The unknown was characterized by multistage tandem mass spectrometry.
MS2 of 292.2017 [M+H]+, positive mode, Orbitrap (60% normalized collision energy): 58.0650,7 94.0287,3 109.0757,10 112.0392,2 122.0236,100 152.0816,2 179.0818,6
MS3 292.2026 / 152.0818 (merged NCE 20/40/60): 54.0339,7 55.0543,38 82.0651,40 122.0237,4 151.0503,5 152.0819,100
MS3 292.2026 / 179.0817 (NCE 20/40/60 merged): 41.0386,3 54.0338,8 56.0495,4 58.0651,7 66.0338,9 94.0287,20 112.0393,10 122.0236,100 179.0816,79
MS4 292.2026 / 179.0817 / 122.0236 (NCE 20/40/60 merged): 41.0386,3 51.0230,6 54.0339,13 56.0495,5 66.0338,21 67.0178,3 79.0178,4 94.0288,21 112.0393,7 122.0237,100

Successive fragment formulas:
C16H26N3O2+, minus C7H15N gives C9H11N2O2+, minus C3H7N gives C6H4NO2+
- Formula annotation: C16H25N3O2
- SMILES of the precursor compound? CC(C)Oc1ccc(C(=O)NCC(C)N(C)C2CC2)cn1
